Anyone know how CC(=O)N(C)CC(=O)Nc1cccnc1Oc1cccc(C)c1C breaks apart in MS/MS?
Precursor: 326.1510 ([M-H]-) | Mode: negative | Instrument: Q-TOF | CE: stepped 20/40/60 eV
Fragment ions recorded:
108.034:21 121.066:11 213.104:100
